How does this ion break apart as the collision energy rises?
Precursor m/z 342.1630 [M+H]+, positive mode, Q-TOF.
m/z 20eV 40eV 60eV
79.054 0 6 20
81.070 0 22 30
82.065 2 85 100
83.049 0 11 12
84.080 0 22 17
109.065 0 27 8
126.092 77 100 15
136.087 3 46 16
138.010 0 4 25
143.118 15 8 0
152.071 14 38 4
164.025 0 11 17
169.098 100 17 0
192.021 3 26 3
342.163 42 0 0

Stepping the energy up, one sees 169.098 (C8H13N2O2+) lose its lead to 82.065 (C5H8N+).
Q: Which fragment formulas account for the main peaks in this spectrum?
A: 169.098 C8H13N2O2+; 152.071 C8H10NO2+; 143.118 C7H15N2O+; 136.087 C7H10N3+; 126.092 C7H12NO+; 109.065 C7H9O+; 84.080 C5H10N+; 83.049 C5H7O+
Q: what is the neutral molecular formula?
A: C16H21F2N3O3
Q: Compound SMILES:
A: NC(=O)CC1CCN(C(=O)NCCOc2ccc(F)cc2F)CC1
